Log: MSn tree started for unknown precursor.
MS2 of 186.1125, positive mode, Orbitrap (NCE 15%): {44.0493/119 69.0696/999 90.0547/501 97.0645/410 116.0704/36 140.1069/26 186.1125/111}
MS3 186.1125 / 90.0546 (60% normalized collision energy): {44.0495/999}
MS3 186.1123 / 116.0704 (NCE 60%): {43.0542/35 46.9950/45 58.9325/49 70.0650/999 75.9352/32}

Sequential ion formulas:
C9H16NO3+, minus C6H8O gives C3H8NO2+
C9H16NO3+, minus C4H6O gives C5H10NO2+
{"adduct": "[M+H]+", "formula": "C9H15NO3", "smiles": "CC(NC(=O)C1CCCC1)C(=O)O"}
